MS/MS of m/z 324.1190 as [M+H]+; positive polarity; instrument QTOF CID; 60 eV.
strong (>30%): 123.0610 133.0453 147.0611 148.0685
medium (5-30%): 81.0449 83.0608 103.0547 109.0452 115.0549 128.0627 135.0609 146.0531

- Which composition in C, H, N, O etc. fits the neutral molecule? C15H18FN3O2S
- Translate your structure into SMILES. Cc1cc(F)ccc1C1CCCN1S(=O)(=O)c1ccnn1C
